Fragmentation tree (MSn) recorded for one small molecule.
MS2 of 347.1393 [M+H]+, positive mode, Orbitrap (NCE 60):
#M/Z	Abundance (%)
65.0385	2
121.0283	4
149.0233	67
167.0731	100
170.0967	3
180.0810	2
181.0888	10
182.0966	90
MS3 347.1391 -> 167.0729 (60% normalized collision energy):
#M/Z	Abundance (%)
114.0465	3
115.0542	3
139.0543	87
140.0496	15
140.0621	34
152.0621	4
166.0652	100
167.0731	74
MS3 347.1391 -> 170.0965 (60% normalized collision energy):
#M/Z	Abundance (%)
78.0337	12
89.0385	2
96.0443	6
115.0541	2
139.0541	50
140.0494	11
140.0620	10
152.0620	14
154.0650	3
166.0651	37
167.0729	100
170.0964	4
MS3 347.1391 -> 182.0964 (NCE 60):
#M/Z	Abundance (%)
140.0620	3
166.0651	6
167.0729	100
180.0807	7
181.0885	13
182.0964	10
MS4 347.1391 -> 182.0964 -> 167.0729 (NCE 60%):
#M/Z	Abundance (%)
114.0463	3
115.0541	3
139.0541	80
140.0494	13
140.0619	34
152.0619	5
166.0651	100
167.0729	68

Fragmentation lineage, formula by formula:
C21H19N2O3+ -(C9H10NO3)-> C12H9N+
C21H19N2O3+ -(C9H7NO3)-> C12H12N+
C21H19N2O3+ -(C8H7NO3)-> C13H12N+ -(CH3)-> C12H9N+
Formula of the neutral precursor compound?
C21H18N2O3
Output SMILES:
Cc1cccc(-c2ncccc2CNC(=O)c2ccc3c(c2)OCO3)c1
Common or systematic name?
N-{[2-(3-METHYLPHENYL)PYRIDIN-3-YL]METHYL}-2H-1,3-BENZODIOXOLE-5-CARBOXAMIDE
